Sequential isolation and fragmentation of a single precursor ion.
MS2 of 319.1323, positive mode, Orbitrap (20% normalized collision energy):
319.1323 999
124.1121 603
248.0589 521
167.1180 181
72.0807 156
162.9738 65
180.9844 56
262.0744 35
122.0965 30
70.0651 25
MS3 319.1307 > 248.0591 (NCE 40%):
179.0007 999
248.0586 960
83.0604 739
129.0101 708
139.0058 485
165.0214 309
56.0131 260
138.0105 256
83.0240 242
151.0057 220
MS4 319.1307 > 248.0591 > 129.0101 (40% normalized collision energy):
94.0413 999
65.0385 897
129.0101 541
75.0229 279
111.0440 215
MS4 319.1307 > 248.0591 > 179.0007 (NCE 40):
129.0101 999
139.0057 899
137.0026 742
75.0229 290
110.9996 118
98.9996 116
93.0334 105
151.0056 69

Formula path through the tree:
C16H20ClN4O+ -(C4H9N)-> C12H11ClN3O+ -(C4H7N)-> C8H4ClN2O+
Which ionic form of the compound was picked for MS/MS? [M+H]+. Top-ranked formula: C16H19ClN4O. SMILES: n1nc(-c2cccc(Cl)c2)oc1NC1CCN(C2CC2)CC1.
